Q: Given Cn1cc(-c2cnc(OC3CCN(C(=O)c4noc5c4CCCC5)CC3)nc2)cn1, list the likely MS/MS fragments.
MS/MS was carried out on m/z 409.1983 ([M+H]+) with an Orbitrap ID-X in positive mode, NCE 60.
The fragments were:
peaks:
- [67.0538, 0.15, "C5H7+"]
- [94.0647, 0.14, "C6H8N+"]
- [96.0804, 0.18, "C6H10N+"]
- [122.0596, 0.31, "C7H8NO+"]
- [124.0753, 1.00, "C7H10NO+"]
- [134.0597, 0.26, "C8H8NO+"]
- [151.0862, 0.13, "C8H11N2O+"]
- [177.0770, 0.98, "C8H9N4O+"]
